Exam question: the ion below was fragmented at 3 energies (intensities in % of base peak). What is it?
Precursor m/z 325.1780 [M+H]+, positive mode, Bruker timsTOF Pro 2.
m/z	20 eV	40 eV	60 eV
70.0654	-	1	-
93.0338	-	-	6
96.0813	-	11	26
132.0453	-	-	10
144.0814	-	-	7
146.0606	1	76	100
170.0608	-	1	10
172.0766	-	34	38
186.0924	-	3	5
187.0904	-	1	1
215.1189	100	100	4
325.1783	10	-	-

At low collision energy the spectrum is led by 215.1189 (C13H15N2O+); at high energy, 146.0606 (C9H8NO+) takes over.
Assign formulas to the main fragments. 215.1189 C13H15N2O+; 172.0766 C11H10NO+; 170.0608 C11H8NO+; 146.0606 C9H8NO+; 96.0813 C6H10N+
Composition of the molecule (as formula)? C17H20N6O
Annotated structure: c1ccc2oc(C3CCCN(Cc4nnnn4C4CC4)C3)nc2c1
